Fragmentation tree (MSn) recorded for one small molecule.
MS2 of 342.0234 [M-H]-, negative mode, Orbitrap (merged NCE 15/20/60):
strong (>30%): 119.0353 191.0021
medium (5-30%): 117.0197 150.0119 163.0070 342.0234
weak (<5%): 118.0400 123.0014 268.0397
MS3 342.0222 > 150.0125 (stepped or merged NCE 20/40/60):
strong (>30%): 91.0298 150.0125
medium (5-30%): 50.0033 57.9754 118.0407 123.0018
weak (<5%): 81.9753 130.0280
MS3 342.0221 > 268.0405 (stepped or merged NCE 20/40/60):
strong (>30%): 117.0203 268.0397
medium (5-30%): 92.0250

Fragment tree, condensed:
C13H8N7OS2- -(C7H4N4OS)-> C6H4N3S-
Chemical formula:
C13H9N7OS2
Structure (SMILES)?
O=C(CSc1ncnc2nc[nH]c12)Nc1cccc2nsnc12
